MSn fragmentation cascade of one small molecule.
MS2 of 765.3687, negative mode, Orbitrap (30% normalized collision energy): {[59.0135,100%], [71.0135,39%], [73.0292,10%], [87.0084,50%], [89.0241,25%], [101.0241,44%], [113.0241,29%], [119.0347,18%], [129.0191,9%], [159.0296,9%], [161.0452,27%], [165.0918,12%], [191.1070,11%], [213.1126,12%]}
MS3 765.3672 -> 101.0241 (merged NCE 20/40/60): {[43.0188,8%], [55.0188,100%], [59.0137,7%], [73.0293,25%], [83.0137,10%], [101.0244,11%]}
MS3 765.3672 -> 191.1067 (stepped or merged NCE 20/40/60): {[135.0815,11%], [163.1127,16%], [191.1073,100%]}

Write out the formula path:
C39H57O15- -(C35H52O12)-> C4H5O3-
C39H57O15- -(C27H42O13)-> C12H15O2-
adduct	[M+HCOO]-
formula	C38H56O13
np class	Terpenoids > Triterpenoids
smiles	CC(=O)OC(C)(C)C=CC(=O)C(C)(O)C1C(O)CC2(C)C3CC=C4C(CC(OC5OC(CO)C(O)C(O)C5O)C(=O)C4(C)C)C3(C)C(=O)CC12C
name	Arvenin I
reported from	Citrullus colocynthis, Iberis umbellata
